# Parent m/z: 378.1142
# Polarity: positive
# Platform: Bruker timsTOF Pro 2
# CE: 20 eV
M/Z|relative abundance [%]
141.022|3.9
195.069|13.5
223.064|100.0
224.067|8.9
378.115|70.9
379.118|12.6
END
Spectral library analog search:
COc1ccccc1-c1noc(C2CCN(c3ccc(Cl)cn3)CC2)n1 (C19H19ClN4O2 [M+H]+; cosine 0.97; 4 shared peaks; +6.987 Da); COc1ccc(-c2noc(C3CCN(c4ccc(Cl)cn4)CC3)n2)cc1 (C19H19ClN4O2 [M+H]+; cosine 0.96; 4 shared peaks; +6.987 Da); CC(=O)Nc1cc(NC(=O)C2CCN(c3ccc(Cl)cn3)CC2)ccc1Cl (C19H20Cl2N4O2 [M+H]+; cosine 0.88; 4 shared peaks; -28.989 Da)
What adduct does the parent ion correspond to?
[M+H]+
Candidate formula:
C19H21Cl2N3O
Can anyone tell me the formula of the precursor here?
C19H22Cl2N3O+
Write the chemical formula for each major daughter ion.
223.064 C11H12ClN2O+; 195.069 C10H12ClN2+; 141.022 C6H6ClN2+
What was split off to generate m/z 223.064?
C8H10ClN
What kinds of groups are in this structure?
amide; benzene ring; pyridine; piperidine; aryl chloride
SMILES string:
CCN(C(=O)C1CCN(c2ccc(Cl)cn2)CC1)c1ccccc1Cl
